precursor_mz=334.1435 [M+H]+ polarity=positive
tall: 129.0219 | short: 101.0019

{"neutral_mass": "333.1356", "formula": "C16H20ClN5O", "smiles": "CN1C(=O)CC(CNCc2c(Cl)cnn2C)C1c1cccnc1", "instrument": "Bruker timsTOF Pro 2", "collision_energy": "40 eV", "ccs": "174.5"}
